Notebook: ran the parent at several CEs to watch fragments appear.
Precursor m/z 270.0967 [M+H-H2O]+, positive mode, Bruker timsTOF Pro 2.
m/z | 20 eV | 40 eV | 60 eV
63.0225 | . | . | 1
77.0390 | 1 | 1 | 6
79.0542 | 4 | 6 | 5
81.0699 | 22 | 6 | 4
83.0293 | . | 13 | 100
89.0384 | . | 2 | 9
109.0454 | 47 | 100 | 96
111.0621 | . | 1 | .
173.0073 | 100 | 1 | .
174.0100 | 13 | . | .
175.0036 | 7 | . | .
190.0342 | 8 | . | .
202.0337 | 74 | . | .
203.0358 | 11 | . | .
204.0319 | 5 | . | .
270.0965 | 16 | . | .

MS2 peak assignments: 202.0337 C8H9FNO2S+; 173.0073 C7H6FO2S+; 109.0454 C7H6F+; 81.0699 C6H9+. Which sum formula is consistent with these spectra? C13H18FNO3S. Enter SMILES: OC1CCCC1CNS(=O)(=O)c1cc(C)cc(F)c1.
